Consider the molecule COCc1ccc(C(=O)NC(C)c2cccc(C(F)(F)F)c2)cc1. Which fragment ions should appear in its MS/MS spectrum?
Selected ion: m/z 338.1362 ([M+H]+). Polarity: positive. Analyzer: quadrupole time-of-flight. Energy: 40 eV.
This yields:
173.058/856
166.087/249
153.052/999
149.061/558
134.056/231
133.045/859
91.054/532
89.039/138
